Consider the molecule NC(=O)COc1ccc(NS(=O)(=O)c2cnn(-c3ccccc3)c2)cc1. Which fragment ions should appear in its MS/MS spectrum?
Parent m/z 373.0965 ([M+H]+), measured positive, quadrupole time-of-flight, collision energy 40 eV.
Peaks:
INTENSE [above 30% of base peak]: 207.023, 144.069 [C9H8N2+], 115.055, 108.045 [C6H6NO+], 104.050 [C7H6N+]
MODERATE [5-30%]: 165.066 [C8H9N2O2+], 143.061 [C9H7N2+], 120.045 [C7H6NO+]
